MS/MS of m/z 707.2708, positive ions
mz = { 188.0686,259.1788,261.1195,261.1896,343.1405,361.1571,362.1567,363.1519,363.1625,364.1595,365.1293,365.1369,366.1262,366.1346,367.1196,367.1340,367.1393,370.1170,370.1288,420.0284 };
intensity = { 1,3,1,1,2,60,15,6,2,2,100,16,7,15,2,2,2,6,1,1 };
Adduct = [2M+Na]+
Neutral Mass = 342.1402
Formula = C19H22N2O2S
Rdbe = 10
Smiles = CNC(=O)c1ccc(CN(C)C(=O)c2cc3c(s2)CCCC3)cc1
Name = N-methyl-N-{[4-(methylcarbamoyl)phenyl]methyl}-4,5,6,7-tetrahydro-1-benzothiophene-2-carboxamide
Instrument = Bruker timsTOF Pro 2
Collision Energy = 40 eV
Ccs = 260.7
